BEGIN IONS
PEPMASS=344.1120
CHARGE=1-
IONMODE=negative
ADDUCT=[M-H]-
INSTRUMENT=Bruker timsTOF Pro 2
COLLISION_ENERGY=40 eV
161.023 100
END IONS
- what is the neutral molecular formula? C16H18F3NO4
- What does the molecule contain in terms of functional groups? carboxylic acid; amide; benzene ring; piperidine; trifluoromethyl
- Structure, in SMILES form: CC(Oc1ccccc1C(F)(F)F)C(=O)N1CCCC(C(=O)O)C1
